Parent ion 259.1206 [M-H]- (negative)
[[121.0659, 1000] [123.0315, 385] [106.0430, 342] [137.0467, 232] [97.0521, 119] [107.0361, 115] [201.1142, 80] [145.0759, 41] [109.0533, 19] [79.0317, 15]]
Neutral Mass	260.1273
Formula	C13H16N4O2
Fragments	137.0467 C5H5N4O-, 123.0315 C4H3N4O-, 121.0659 C8H9O-
Smiles	CCc1ccc(OCC(=O)Nc2n[nH]c(C)n2)cc1
Name	2-(4-ethylphenoxy)-N-(5-methyl-1H-1,2,4-triazol-3-yl)acetamide
Instrument	Bruker timsTOF Pro 2
Collision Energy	40 eV
Ccs	167.4
